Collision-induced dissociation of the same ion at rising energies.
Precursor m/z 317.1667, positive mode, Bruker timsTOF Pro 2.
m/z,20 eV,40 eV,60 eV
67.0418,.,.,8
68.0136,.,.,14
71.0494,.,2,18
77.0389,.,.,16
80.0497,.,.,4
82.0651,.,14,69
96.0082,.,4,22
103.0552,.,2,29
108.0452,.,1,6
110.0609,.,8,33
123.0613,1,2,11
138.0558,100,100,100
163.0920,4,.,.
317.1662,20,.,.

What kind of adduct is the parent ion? [M+H]+. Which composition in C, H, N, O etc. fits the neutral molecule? C18H21FN2O2. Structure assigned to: N-cyclopropyl-N-[2-(3-fluorophenyl)ethyl]-5-(propan-2-yl)-1,3-oxazole-4-carboxamide. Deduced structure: CC(C)c1ocnc1C(=O)N(CCc1cccc(F)c1)C1CC1.
